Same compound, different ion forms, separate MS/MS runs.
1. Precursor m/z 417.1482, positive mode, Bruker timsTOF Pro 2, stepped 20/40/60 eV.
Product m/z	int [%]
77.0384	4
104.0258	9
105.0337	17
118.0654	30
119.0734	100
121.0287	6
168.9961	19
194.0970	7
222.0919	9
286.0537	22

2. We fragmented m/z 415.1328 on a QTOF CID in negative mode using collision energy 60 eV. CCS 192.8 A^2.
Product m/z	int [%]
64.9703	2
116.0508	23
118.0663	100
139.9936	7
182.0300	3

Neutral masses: 416.1409 from 417.1482 as [M+H]+, 416.1401 from 415.1328 as [M-H]-.
1. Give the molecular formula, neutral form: C21H24N2O5S
2. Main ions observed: from the [M+H]+ precursor, 286.0537 C15H12NO3S+, 168.9961 C7H5O3S+, 119.0734 C8H9N+, 118.0654 C8H8N+, 105.0337 C7H5O+
3. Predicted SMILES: CC(C)CNC(=O)COC(=O)c1cccc(S(=O)(=O)N2CCc3ccccc32)c1
4. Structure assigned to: [(2-methylpropyl)carbamoyl]methyl 3-(2,3-dihydro-1H-indole-1-sulfonyl)benzoate
